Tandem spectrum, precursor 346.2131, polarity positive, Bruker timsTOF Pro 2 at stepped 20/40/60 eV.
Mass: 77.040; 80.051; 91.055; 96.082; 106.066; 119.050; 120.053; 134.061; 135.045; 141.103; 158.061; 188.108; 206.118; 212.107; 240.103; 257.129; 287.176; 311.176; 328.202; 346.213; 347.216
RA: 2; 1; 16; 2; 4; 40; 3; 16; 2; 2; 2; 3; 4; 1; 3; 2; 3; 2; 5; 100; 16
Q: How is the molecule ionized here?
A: [M+H]+
Q: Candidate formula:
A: C19H27N3O3
Q: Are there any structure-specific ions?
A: 91.055 = benzyl/tropylium, 77.040 = phenyl
Q: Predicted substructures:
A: amide, alcohol, tertiary amine, benzene ring, piperidine, pyrrolidine
Q: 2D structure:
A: NC(=O)CC1(O)CCCN(C(=O)c2cccc(CN3CCCC3)c2)C1
Q: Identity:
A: 2-(3-hydroxy-1-{3-[(pyrrolidin-1-yl)methyl]benzoyl}piperidin-3-yl)acetamide
